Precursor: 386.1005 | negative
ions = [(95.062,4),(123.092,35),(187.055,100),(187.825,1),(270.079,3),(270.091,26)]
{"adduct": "[M+HCOO]-", "formula": "C12H18F3N3O3S", "groups": "alcohol; sulfonamide; pyrrolidine; pyrazole; trifluoromethyl", "smiles": "CCn1nc(C)c(S(=O)(=O)N2CCC(O)(C(F)(F)F)C2)c1C", "instrument": "Bruker timsTOF Pro 2", "collision_energy": "40 eV", "ccs": "183.3"}
